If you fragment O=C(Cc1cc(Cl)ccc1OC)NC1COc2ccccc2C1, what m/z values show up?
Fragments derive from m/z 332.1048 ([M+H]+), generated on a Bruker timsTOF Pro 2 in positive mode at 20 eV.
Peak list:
150.092 (100%) C9H12NO+
155.027 (68%) C8H8ClO+
332.106 (62%) C18H19ClNO3+
133.066 (31%) C9H9O+
105.070 (2%) C8H9+
